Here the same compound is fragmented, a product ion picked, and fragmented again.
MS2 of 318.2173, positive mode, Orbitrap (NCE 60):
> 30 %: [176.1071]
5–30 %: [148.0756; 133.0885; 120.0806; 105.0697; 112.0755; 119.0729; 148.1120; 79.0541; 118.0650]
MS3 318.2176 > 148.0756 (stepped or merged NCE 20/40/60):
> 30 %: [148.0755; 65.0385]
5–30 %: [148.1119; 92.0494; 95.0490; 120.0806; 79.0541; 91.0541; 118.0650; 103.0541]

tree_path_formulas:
C18H28N3O2+ -(C9H18N2O)-> C9H10NO+
adduct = [M+H]+
formula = C18H27N3O2
smiles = C1CN2CCOCC2CN1C(=O)c1ccc(N(CC)CC)cc1
